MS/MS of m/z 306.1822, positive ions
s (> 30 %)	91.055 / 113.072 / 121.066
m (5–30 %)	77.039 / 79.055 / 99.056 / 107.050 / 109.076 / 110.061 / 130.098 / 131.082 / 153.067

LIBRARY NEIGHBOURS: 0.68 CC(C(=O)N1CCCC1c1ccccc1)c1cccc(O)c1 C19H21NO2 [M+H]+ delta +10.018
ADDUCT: [M+H]+
NEUTRAL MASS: 305.1739
CANDIDATE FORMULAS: C16H23N3O3 (+3.2 ppm), C11H24ClN7O (+6.0 ppm), C9H20FN9O2 (+8.3 ppm), C11H21F2N7O (-8.7 ppm); 17 CHNOPSFCl formulas within 10 ppm
FORMULA: C16H23N3O3
DIAGNOSTIC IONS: 77.039 = phenyl
SMILES: CCC(Oc1ccccc1C)C(=O)N1CC(NC(=O)NC)C1
INSTRUMENT: Bruker timsTOF Pro 2
COLLISION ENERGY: 60 eV
CCS: 173.2
